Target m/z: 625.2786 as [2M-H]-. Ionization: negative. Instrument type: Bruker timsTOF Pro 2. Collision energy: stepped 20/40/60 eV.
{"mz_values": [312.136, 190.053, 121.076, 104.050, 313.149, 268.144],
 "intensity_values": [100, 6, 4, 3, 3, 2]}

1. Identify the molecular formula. C17H19N3O3
2. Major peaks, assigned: 312.136 C17H18N3O3-; 190.053 C10H8NO3-; 121.076 C7H9N2-; 104.050 C7H6N-
3. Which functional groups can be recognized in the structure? ester; amide; methoxy; benzene ring; pyrazole
4. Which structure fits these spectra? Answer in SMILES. O=C(OC)c1cccc(CNC(=O)c2[nH]nc3c2CCCC3)c1
